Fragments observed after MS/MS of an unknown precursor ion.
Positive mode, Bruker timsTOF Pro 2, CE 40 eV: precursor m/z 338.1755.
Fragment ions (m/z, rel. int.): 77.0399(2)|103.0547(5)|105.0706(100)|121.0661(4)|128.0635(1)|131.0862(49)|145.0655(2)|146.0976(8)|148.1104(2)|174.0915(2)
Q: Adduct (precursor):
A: [M+H]+
Q: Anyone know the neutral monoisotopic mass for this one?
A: 337.1678
Q: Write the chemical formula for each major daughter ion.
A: 146.0976 C10H12N+; 131.0862 C10H11+; 121.0661 C8H9O+; 105.0706 C8H9+; 103.0547 C8H7+
Q: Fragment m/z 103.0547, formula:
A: C8H7+
Q: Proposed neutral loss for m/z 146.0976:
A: C11H12O3
Q: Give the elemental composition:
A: C21H23NO3
Q: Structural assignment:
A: CC(CC(=O)N1CCCc2ccccc2C1)(C(=O)O)c1ccccc1
